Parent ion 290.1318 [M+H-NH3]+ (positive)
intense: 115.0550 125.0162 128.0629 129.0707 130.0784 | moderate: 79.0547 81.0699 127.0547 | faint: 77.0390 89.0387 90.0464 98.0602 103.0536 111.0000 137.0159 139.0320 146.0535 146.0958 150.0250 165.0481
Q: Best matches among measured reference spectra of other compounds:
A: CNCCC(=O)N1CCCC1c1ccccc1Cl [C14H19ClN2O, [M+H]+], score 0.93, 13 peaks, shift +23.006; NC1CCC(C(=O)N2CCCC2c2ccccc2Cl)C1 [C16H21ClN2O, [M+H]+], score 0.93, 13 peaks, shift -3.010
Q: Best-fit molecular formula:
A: C17H23ClN2O
Q: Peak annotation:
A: 130.0784 C10H10+; 129.0707 C10H9+; 128.0629 C10H8+; 127.0547 C10H7+; 125.0162 C7H6Cl+; 115.0550 C9H7+; 81.0699 C6H9+; 79.0547 C6H7+
Q: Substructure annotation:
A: amide; primary amine; benzene ring; pyrrolidine; aryl chloride
Q: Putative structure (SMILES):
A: NC1CCCC(C(=O)N2CCCC2c2ccccc2Cl)C1
Q: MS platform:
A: Bruker timsTOF Pro 2
Q: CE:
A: 60 eV
Q: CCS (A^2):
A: 161.0
